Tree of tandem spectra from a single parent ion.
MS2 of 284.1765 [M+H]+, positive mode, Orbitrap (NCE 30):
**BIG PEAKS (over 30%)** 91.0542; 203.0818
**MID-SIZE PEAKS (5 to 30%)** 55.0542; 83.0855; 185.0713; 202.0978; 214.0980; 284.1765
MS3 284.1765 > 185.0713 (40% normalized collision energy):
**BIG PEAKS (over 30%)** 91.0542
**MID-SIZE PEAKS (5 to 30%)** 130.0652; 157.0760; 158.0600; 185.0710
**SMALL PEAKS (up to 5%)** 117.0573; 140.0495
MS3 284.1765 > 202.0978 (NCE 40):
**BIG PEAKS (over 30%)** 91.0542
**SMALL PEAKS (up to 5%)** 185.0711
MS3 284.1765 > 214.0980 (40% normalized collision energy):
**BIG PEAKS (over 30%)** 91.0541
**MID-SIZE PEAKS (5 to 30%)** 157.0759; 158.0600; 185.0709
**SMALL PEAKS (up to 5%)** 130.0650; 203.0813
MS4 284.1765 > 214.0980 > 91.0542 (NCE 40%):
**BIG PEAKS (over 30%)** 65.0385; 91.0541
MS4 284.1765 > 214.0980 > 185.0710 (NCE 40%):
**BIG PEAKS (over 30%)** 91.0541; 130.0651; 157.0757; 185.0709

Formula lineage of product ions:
C17H22N3O+ -(C6H13N)-> C11H9N2O+
C17H22N3O+ -(C6H10)-> C11H12N3O+
C17H22N3O+ -(C5H10)-> C12H12N3O+ -(C5H5N3O)-> C7H7+
C17H22N3O+ -(C5H10)-> C12H12N3O+ -(CH3N)-> C11H9N2O+
Formula	C17H21N3O
Smiles	CC1(C)CCCN1C(=O)c1ccn(Cc2ccccc2)n1
